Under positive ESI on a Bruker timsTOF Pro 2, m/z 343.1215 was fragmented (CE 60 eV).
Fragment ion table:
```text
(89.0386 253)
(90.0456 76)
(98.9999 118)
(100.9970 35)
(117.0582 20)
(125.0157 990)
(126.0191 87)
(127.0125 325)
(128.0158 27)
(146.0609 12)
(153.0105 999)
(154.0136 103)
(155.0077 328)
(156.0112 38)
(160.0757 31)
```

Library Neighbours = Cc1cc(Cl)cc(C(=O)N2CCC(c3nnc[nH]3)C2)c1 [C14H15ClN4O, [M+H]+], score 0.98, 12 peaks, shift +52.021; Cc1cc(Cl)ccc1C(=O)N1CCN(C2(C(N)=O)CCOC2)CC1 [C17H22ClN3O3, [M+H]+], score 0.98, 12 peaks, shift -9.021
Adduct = [M+H]+
Candidate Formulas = C15H20FN2O4P (-0.7 ppm), C19H19ClN2O2 (+2.1 ppm), C12H18N6O4S (+9.4 ppm), C9H14F4N8O2 (-9.8 ppm); 78 CHNOPSFCl formulas within 10 ppm
Formula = C19H19ClN2O2
Precursor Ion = C19H20ClN2O2+
Groups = amide; benzene ring; pyridine; piperidine; aryl chloride
Smiles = Cc1ccc(C(=O)N2CC3CC(C2)c2cccc(=O)n2C3)c(Cl)c1
